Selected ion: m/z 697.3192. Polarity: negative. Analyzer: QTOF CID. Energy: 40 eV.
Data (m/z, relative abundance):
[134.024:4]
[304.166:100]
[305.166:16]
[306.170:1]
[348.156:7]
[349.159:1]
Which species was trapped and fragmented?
[2M-H]-
Give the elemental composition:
C17H23N3O5
Precursor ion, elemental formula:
C34H45N6O10-
Which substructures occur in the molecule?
carboxylic acid, amide, lactam, pyridine, piperazine
What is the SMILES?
CCCN1CCN(C(=O)c2cccn(CC(=O)O)c2=O)C(C)(C)C1=O
